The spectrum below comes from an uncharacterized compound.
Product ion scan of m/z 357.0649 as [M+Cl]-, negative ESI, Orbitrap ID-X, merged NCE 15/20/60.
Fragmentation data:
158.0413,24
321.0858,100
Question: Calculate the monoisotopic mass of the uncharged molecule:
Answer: 322.0951
Question: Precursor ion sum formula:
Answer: C16H16ClF2N2OS-
Question: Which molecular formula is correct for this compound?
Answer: C16H16F2N2OS
Question: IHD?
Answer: 9
Question: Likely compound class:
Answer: Benzenoids > Benzene and substituted derivatives > N-phenylthioureas
Question: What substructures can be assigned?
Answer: aniline nitrogen; benzene ring
Question: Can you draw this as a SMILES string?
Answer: c1ccccc1CCNC(=S)Nc1ccccc1OC(F)F
Question: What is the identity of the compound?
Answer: 1-(2-Difluoromethoxy-phenyl)-3-phenethyl-thiourea
